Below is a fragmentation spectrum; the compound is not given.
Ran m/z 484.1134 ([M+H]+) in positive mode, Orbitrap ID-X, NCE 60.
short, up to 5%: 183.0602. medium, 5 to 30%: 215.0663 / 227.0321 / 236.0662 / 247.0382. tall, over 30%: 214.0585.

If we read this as [M+H]+, the neutral should be 484.1134 - 1.0073 = 483.1061 Da.
Elemental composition C24H19F2N3O4S (-0.6 ppm, RDBE 16), picked from 200 formulas within 5 ppm.
Diagnostic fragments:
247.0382 C14H9F2S+, loss of C10H11N3O4
227.0321 C14H8FS+, loss of C10H12FN3O4
183.0602 C13H8F+, loss of C11H12FN3O4S
Give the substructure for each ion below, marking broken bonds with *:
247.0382 *C1c2ccccc2SCc2c1ccc(F)c2F
The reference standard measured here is Baloxavir, C24H19F2N3O4S, O=C1c2c(O)c(=O)ccn2N(C2c3ccccc3SCc3c2ccc(F)c3F)C2COCCN12.
